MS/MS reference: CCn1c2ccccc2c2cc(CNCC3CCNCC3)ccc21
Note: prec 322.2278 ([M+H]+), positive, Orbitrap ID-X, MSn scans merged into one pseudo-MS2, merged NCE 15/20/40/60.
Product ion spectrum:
large (over 30%) at m/z 208.112,180.081.
medium (5 to 30%) at m/z 193.089,179.073,192.081,152.062.
small (up to 5%) at m/z 178.065,191.073,165.070,153.070.
